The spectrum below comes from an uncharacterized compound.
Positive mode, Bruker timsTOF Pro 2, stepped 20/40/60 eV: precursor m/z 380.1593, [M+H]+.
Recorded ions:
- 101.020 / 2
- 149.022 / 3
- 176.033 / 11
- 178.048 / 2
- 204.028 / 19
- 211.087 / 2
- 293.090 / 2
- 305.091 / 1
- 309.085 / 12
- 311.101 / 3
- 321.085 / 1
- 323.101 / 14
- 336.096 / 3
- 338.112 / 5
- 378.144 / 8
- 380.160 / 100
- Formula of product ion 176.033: C7H5F3NO+
- So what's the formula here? C19H20F3N3O2
- Give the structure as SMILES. CCCN1Cc2cccc(NC(=O)c3ccnc(OCC(F)(F)F)c3)c2C1
